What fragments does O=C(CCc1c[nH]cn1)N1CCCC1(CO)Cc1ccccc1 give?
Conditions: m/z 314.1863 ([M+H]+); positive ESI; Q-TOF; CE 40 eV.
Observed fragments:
HIGH:
81.045 [C4H5N2+], 91.055 [C7H7+], 95.061 [C5H7N2+], 123.056 [C6H7N2O+], 174.128 [C12H16N+]
MID:
82.066 [C5H8N+], 83.073 [C5H9N+], 129.070 [C10H9+], 157.102 [C12H13+], 192.138 [C12H18NO+], 216.139 [C14H18NO+], 296.176 [C18H22N3O+]
LOW:
96.081 [C6H10N+], 115.055 [C9H7+], 131.086 [C10H11+], 146.097 [C10H12N+]
CCS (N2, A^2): 175.9
